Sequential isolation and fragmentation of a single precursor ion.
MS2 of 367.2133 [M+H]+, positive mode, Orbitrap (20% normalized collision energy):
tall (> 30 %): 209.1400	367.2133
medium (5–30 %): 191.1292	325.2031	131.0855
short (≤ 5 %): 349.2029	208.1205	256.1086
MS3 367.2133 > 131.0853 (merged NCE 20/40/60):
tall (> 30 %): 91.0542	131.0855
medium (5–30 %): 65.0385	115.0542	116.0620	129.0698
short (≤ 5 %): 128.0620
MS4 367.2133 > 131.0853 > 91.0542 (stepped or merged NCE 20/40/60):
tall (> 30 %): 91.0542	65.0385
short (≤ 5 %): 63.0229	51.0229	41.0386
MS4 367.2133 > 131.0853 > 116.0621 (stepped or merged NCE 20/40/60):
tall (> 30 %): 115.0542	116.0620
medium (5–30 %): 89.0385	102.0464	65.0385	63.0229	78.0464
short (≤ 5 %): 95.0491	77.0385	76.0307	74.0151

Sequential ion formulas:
C21H27N4O2+ -(C11H16N4O2)-> C10H11+ -(C3H4)-> C7H7+
C21H27N4O2+ -(C11H16N4O2)-> C10H11+ -(CH3)-> C9H8+
FORMULA: C21H26N4O2
SMILES: CC(=O)Nc1cn[nH]c1C1CCCN(C(=O)C2CCCc3ccccc32)C1
